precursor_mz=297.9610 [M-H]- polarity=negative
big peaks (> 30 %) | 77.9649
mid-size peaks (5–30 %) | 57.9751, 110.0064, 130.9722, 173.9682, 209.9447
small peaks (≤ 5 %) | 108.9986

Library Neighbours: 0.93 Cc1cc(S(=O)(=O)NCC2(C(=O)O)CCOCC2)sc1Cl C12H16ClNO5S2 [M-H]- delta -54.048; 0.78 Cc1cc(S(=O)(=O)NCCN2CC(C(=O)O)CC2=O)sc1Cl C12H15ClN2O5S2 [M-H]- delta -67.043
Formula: C8H10ClNO5S2
Rdbe: 4
Smiles: Cc1cc(S(=O)(=O)NCC(O)C(=O)O)sc1Cl
Instrument: Orbitrap ID-X
Collision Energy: NCE 60%
